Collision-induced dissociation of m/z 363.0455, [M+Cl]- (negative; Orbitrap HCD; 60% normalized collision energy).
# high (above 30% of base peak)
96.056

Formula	C13H17ClN4O2S
Precursor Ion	C13H17Cl2N4O2S-
Groups	sulfonamide; benzene ring; aryl chloride
Smiles	Cc1nc(C)n(C(C)CNS(=O)(=O)c2ccc(Cl)cc2)n1
